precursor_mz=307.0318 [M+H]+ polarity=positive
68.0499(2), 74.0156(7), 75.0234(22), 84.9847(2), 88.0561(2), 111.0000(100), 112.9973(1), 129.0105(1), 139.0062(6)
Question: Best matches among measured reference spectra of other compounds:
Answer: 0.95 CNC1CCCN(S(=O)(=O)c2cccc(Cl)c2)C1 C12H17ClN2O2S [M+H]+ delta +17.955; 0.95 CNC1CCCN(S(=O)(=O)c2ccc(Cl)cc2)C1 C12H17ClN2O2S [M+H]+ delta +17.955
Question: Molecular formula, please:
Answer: C11H12ClFN2O3S
Question: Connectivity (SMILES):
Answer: NC(=O)C1CC(F)CN1S(=O)(=O)c1cccc(Cl)c1
Question: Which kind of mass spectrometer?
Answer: Bruker timsTOF Pro 2
Question: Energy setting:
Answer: 60 eV
Question: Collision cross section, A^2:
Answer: 162.1
